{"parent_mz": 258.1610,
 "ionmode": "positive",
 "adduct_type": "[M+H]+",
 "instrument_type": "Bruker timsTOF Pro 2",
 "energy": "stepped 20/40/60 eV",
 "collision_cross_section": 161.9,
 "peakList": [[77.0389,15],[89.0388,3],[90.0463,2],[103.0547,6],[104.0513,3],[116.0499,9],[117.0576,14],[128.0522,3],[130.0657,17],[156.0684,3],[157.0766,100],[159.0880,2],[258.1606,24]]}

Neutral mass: 257.1528
What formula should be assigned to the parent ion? C15H20N3O+
m/z 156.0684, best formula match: C10H8N2+
Motif-indicating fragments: 77.0389 = phenyl
So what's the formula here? C15H19N3O
SMILES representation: COC1CCN(Cc2ccn(-c3ccccc3)n2)C1
